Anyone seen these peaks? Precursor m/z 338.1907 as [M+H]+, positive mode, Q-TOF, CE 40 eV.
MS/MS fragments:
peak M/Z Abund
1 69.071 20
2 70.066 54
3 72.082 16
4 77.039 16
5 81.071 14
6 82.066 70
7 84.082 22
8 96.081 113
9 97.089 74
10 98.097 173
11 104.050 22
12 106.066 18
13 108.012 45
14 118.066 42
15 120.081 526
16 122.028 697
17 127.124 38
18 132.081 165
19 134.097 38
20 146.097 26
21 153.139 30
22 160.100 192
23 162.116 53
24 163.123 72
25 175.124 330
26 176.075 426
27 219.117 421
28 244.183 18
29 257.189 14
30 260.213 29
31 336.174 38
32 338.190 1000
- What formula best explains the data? C17H27N3O2S
- Give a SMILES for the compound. CS(=O)(=O)N1CCCC(CN2CCN(c3ccccc3)CC2)C1
- Which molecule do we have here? 1-[(1-methanesulfonylpiperidin-3-yl)methyl]-4-phenylpiperazine
